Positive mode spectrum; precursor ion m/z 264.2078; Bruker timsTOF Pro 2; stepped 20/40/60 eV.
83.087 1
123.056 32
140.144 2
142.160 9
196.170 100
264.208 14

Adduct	[M+H]+
Neutral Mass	263.1998
Formula	C15H25N3O
Fragments	196.170 C12H22NO+; 142.160 C9H20N+; 123.056 C6H7N2O+
Groups	amide, pyrazole
Smiles	CCCC1CCCN(C(=O)CCn2cccn2)CC1
